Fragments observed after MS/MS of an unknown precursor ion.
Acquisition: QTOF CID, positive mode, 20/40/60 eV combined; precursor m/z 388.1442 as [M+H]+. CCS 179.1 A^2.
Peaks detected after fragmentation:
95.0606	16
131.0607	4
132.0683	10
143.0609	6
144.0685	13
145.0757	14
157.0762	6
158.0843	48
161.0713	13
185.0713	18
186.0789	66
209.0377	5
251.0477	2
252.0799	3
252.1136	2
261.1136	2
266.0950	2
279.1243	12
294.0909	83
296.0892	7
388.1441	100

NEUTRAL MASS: 387.1365
PRECURSOR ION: C18H22N5O3S+
FRAGMENTS: 294.0909 C13H16N3O3S+, 185.0713 C11H9N2O+, 158.0843 C10H10N2+
FORMULA: C18H21N5O3S
GROUPS: amide, sulfonamide, benzene ring, pyridine, imidazole
SMILES: CN(C)S(=O)(=O)c1ccc2c(c1)nc(CCC(=O)Nc1cccnc1)n2C
